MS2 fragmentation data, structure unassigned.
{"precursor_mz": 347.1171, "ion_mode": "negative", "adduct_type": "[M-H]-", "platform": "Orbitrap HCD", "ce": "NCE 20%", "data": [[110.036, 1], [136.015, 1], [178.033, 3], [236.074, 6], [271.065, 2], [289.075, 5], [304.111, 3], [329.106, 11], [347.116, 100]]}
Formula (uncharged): C16H20N4O3S
Write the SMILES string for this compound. c1(C(=O)Nc2sc3c(c2C(N)=O)CC(C)(C)OC3(C)C)ccn[nH]1
